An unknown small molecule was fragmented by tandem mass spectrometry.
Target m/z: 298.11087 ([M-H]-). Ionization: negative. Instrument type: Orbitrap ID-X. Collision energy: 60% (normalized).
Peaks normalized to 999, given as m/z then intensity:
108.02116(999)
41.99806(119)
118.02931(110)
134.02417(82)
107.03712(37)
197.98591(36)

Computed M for [M-H]-: 298.11087 + 1.0073 = 299.1181
formula_candidates=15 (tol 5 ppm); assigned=C14H21NO4S; error=-3.3 ppm; rdbe=5
Fragment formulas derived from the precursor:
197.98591 C7H4NO4S-, loss of C7H16
41.99806 CNO-, loss of C13H20O3S; cyanate
For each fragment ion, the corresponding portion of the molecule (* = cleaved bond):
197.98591 *Oc1ccc(S(=O)(=O)NC(*)=O)cc1
Solution: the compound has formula C14H21NO4S and SMILES CCOc1ccc(S(=O)(=O)NC(=O)CC(C)(C)C)cc1.
